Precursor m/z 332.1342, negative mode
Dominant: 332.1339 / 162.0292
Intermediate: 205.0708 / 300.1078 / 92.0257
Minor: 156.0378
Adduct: [M-H]-
Formula: C13H18F3N5O2
Fragments: 300.1078 C12H13F3N5O-; 205.0708 C7H8F3N4-; 162.0292 C5H3F3N3-; 92.0257 C4H2N3-
Smiles: N1CC(OC)CC1C(=O)NCCNc1nccc(C(F)(F)F)n1
Instrument: Bruker timsTOF Pro 2
Collision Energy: stepped 20/40/60 eV
Ccs: 185.6
